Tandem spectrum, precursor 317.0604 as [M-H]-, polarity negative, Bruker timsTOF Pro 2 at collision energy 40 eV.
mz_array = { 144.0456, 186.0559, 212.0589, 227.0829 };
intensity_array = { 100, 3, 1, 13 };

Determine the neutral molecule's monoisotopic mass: 318.0674. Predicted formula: C15H14N2O4S. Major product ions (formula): 227.0829 C13H11N2O2-; 144.0456 C9H6NO-. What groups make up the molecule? carboxylic acid; amide; thioether; benzene ring; pyridine. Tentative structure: O=C(NC1(C(=O)O)CCSC1)c1cc2ccccc2c(=O)[nH]1. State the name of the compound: 3-(1-oxo-1,2-dihydroisoquinoline-3-amido)thiolane-3-carboxylic acid.
